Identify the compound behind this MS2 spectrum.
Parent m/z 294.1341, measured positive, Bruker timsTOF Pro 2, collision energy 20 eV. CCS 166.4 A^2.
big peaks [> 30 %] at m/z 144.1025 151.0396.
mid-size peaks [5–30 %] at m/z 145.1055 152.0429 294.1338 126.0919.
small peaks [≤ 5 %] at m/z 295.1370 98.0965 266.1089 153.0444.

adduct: [M+H]+
formula: C15H19NO5
smiles: COc1ccc(C(=O)N2CC(C(=O)O)CCC2C)c(O)c1
